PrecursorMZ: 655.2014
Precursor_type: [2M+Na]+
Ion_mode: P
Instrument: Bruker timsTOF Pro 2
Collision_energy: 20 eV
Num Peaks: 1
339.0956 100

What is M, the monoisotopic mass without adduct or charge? 316.1059
Chemical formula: C16H16N2O5
What's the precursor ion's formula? C32H32N4NaO10+
Main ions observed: 339.0956 C16H16N2NaO5+
